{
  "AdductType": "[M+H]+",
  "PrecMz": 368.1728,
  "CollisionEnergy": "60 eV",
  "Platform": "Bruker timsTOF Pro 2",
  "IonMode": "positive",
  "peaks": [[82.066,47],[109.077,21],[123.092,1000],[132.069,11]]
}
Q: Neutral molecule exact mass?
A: 367.1644
Q: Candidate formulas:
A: C12H27ClN7O2P (+0.8 ppm), C17H26N3O4P (-1.6 ppm), C18H29Cl2F2N (+2.8 ppm), C19H21N5O3 (+3.0 ppm), C14H19F2N9O (-6.9 ppm); 54 CHNOPSFCl formulas within 10 ppm
Q: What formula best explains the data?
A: C19H21N5O3
Q: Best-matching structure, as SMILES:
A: O=C(O)c1cnn(-c2cccc(NC(=O)Cc3c(C)nn(C)c3C)c2)c1C
Q: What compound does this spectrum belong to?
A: 5-methyl-1-{3-[2-(1,3,5-trimethyl-1H-pyrazol-4-yl)acetamido]phenyl}-1H-pyrazole-4-carboxylic acid
